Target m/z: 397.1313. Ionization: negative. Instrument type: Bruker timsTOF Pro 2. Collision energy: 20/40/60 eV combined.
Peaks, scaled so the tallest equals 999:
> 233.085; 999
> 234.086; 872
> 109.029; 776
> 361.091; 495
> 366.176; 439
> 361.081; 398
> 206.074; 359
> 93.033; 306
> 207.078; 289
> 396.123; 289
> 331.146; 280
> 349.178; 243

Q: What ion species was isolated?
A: [M-H]-
Q: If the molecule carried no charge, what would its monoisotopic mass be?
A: 398.1390
Q: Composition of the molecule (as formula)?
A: C20H19FN4O4
Q: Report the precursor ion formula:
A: C20H18FN4O4-
Q: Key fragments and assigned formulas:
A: 361.091 C19H13N4O4-; 234.086 C11H12N3O3-; 233.085 C11H10FN4O-; 206.074 C10H9FN3O-; 109.029 C6H5O2-; 93.033 C6H5O-
Q: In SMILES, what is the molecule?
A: CN(C)C(=O)c1cc(NCc2noc(C3COc4ccccc4O3)n2)ccc1F
